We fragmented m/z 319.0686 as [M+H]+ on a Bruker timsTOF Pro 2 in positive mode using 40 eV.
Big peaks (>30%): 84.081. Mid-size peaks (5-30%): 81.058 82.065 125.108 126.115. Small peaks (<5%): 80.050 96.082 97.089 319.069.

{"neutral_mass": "318.0605", "precursor_ion": "C13H17ClFN2O2S+", "fragments": "126.115 C7H14N2+; 125.108 C7H13N2+; 84.081 C5H10N+; 82.065 C5H8N+; 81.058 C5H7N+", "formula": "C13H16ClFN2O2S", "rdbe": "6", "groups": "tertiary amine; sulfonamide; benzene ring; piperazine; pyrrolidine; aryl fluoride; aryl chloride", "smiles": "O=S(=O)(c1ccc(Cl)cc1F)N1CCN2CCCC2C1"}
